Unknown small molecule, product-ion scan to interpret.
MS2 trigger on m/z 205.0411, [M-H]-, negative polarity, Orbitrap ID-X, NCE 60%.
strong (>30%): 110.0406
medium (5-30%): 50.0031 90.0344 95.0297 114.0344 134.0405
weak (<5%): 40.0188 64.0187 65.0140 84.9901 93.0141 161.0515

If [M-H]- is correct, the neutral compound is 205.0411 + 1.0073 = 206.0484 Da.
Candidates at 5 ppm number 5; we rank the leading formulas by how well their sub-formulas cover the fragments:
C10H7FN2O2 -3.8 ppm, 99%
C5H8ClFN6 +0.4 ppm, 23%
C13H6N2O +1.8 ppm, 23%
C5H10N4O3S +4.9 ppm, 19%
Anyone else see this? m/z 95.0297 fits C6H4F- from C10H7FN2O2 but nothing from C13H6N2O.
Scoring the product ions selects C10H7FN2O2 (mass error -3.8 ppm, RDBE 8).
Major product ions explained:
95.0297 C6H4F-, loss of C4H2N2O2
65.0140 C3HN2-, loss of C7H5FO2
50.0031 C3N-, loss of C7H6FNO2
The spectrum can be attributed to 1-(4-fluorophenyl)-1H-pyrazole-4-carboxylic acid, C10H7FN2O2, O=C(O)c1cnn(-c2ccc(F)cc2)c1.
